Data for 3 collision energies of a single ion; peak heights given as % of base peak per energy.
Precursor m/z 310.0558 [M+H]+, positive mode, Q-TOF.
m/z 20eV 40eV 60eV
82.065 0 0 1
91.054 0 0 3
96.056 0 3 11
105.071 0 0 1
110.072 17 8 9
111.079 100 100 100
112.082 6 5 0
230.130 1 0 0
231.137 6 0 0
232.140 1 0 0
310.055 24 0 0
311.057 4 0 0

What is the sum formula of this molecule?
C13H16BrN3O
Candidate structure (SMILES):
Cc1cc(OCc2nnc(C)n2C)c(C)cc1Br
